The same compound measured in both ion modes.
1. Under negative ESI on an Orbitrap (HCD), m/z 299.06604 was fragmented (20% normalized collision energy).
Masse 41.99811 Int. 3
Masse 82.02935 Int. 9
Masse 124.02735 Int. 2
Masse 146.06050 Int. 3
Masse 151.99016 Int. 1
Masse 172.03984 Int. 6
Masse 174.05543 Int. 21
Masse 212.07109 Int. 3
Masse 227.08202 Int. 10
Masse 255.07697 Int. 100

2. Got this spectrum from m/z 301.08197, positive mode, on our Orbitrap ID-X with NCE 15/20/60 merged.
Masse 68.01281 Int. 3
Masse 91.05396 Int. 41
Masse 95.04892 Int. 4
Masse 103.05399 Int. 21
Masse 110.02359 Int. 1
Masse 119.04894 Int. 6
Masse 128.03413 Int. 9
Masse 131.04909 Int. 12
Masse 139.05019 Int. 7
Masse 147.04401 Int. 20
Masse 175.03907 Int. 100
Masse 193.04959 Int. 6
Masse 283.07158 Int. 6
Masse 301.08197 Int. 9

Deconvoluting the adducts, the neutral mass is 300.0733 from 299.06604 as [M-H]-, 300.0747 from 301.08197 as [M+H]+.
- Molecular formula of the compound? C15H12N2O5
- Peak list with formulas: from the [M+H]+ precursor, 175.03907 C10H7O3+, 147.04401 C9H7O2+, 131.04909 C9H7O+, 103.05399 C8H7+, 91.05396 C7H7+
- Top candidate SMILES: c12ccccc1c(CNC(=O)c1ncoc1C)c(C(=O)O)o2
